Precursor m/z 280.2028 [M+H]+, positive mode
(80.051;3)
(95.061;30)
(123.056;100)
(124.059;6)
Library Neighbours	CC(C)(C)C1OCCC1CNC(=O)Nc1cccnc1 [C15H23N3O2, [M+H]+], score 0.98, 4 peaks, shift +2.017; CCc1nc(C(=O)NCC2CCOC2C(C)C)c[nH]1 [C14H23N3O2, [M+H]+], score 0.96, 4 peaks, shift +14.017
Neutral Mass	279.1947
Candidate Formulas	C8H25N9S (+0.6 ppm), C13H30NO3P (-2.9 ppm), C15H25N3O2 (+3.0 ppm), C14H30ClNO2 (-3.5 ppm), C10H26ClN7 (+6.1 ppm); 9 CHNOPSFCl formulas within 10 ppm
Formula	C15H25N3O2
Precursor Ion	C15H26N3O2+
Smiles	CCc1nc(C(=O)NCC2CCOC2C(C)(C)C)c[nH]1
Instrument	Bruker timsTOF Pro 2
Collision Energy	60 eV
Ccs	172.9
